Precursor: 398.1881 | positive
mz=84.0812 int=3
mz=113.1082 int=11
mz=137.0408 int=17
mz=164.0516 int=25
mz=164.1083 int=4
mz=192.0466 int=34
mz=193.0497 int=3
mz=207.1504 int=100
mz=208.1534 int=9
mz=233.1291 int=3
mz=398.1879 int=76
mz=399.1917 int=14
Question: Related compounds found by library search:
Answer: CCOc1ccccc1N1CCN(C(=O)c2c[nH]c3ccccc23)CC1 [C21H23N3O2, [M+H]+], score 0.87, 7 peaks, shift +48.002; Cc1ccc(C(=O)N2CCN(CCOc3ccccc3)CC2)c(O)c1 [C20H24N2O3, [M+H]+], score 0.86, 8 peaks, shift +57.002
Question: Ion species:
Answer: [M+H]+
Question: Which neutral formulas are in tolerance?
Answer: C22H24FN3O3 (+1.6 ppm), C12H22F3N9O3 (+2.7 ppm), C19H28FN3O3S (-6.8 ppm), C19H34Cl2FNS (+8.9 ppm), C19H26ClF2N5 (-9.2 ppm); 85 CHNOPSFCl formulas within 10 ppm
Question: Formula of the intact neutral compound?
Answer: C22H24FN3O3
Question: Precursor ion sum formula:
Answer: C22H25FN3O3+
Question: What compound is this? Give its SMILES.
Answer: COc1ccc(F)c2[nH]c(C(=O)N3CCN(CCOc4ccccc4)CC3)cc12
Question: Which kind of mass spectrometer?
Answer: Bruker timsTOF Pro 2
Question: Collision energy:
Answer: stepped 20/40/60 eV
Question: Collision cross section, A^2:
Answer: 206.2
